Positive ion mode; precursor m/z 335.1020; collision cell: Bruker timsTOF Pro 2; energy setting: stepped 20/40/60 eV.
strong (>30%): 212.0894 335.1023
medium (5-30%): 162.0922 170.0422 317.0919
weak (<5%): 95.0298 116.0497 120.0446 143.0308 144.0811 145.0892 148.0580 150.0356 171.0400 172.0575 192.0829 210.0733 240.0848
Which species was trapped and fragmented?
[M+H]+
What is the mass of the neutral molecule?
334.0941
Candidate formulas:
C7H14F4N8OS (-0.1 ppm), C14H14F4N2O3 (+2.0 ppm), C13H23N2O2PS2 (+2.6 ppm); 90 CHNOPSFCl formulas within 10 ppm
What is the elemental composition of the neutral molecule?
C14H14F4N2O3
Key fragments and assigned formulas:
317.0919 C14H13F4N2O2+; 148.0580 C6H8F2NO+
Anyone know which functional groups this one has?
amide, lactam, benzene ring
Any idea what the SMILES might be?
O=C(NC1CCCN(c2ccc(OC(F)F)cc2)C1=O)C(F)F
Title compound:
N-{1-[4-(difluoromethoxy)phenyl]-2-oxopiperidin-3-yl}-2,2-difluoroacetamide
